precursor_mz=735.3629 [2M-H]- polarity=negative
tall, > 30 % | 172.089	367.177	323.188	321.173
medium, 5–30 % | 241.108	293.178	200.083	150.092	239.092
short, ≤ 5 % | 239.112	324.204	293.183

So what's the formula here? C20H24N4O3
Looking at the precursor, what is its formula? C40H47N8O6-
So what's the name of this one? 1-[4-(3,5-dimethyl-1H-1,2,4-triazol-1-yl)benzoyl]-octahydro-1H-indole-2-carboxylic acid
Any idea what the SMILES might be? Cc1nc(C)n(-c2ccc(C(=O)N3C(C(=O)O)CC4CCCCC43)cc2)n1
Instrument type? Bruker timsTOF Pro 2
CE: 60 eV
Collision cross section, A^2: 271.4
